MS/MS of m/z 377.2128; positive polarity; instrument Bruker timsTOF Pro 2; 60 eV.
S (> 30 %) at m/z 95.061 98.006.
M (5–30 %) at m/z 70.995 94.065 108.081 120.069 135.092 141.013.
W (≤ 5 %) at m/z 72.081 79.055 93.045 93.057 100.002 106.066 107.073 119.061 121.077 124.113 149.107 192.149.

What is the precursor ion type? [M+H]+
Molecular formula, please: C18H28N6OS
Q: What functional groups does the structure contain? tertiary amine, urea, piperidine, pyrazole, thiazole
Structure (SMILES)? CCN1CCCC(CN(C)C(=O)NCc2cscn2)C1c1cnn(C)c1
